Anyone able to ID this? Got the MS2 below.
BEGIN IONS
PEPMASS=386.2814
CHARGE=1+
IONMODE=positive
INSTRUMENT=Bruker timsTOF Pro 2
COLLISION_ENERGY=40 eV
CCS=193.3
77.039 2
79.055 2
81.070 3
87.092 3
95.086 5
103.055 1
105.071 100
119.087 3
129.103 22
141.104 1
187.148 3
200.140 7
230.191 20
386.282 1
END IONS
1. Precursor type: [M+H]+
2. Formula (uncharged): C23H35N3O2
3. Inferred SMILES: CC(=O)N1CCN(C(=O)C(C)NCC2(c3cccc(C)c3)CCCCC2)CC1
